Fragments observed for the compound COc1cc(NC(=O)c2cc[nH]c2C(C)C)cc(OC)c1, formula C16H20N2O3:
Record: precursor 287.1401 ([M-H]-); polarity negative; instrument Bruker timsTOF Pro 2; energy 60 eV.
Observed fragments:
strong (>30%): 94.030 [C5H4NO-] 137.048 [C7H7NO2-] 122.024 108.082 [C7H10N-]
medium (5-30%): 95.014 108.046 [C6H6NO-] 136.040 [C7H6NO2-] 107.038 [C6H5NO-]
weak (<5%): 92.050 [C6H6N-] 152.071 [C8H10NO2-]
